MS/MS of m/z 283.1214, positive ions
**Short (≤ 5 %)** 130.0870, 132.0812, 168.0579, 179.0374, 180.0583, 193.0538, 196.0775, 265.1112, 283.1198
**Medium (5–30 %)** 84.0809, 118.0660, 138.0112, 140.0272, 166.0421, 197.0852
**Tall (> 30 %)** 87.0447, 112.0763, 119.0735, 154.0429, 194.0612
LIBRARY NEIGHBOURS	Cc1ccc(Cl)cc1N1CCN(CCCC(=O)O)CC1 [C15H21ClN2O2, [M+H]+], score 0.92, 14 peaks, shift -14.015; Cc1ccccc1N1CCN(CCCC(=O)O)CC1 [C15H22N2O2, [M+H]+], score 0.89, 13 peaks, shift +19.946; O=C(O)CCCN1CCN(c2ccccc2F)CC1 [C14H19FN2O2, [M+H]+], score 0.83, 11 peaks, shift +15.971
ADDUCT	[M+H]+
FORMULA	C14H19ClN2O2
SMILES	C(=O)(O)CCCN1CCN(c2cccc(Cl)c2)CC1
NAME	4-[4-(3-chlorophenyl)piperazin-1-yl]butanoic acid
INSTRUMENT	Bruker timsTOF Pro 2
COLLISION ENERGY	40 eV
CCS	167.8
